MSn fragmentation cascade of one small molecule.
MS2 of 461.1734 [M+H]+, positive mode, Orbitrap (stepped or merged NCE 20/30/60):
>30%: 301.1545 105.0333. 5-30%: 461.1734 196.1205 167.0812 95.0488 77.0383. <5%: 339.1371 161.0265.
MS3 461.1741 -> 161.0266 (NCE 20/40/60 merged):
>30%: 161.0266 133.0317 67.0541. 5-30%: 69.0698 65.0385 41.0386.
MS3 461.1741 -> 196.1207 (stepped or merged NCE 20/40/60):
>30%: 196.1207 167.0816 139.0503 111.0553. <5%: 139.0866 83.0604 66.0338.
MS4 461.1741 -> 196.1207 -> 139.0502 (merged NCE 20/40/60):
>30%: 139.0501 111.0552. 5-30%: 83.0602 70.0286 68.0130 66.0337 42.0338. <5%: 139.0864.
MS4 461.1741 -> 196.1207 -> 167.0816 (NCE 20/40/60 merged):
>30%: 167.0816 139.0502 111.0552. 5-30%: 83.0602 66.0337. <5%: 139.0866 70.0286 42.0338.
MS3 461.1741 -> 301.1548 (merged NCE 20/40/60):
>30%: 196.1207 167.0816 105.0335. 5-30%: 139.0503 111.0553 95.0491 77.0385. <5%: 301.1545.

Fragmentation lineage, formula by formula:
C23H29N2O6S+ -(C17H20N2O3)-> C6H9O3S+
C23H29N2O6S+ -(C13H13O4S)-> C10H16N2O2+ -(C2H5)-> C8H11N2O2+
C23H29N2O6S+ -(C6H8O3S)-> C17H21N2O3+
Which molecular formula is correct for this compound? C23H28N2O6S
Suggested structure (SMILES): CCOc1cc(NC(=O)c2ccccc2)c(OCC)cc1NC(=O)CC1CCS(=O)(=O)C1
